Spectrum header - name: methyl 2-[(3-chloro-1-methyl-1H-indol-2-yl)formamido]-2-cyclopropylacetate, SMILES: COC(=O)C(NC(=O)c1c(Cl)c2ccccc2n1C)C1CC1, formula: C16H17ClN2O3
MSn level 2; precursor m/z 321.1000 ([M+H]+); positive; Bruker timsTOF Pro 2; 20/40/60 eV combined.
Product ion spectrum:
123.0005 68
164.0270 22 <C9H7ClN+>
192.0219 100 <C10H7ClNO+>
261.0794 7 <C14H14ClN2O+>
321.1008 4 <C16H18ClN2O3+>
